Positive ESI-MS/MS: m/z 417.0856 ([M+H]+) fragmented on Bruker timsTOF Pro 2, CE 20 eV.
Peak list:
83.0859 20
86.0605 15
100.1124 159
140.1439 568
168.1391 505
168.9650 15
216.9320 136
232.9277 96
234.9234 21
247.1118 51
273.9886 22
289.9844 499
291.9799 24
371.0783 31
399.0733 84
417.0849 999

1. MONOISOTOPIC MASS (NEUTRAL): 416.0769
2. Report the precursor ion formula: C17H26BrN2O3S+
3. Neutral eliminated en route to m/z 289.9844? C7H13NO
4. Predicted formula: C17H25BrN2O3S
5. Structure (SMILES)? Cc1cc(Br)ccc1S(=O)(=O)NC(C)(C)C(=O)NCC1CCCC1
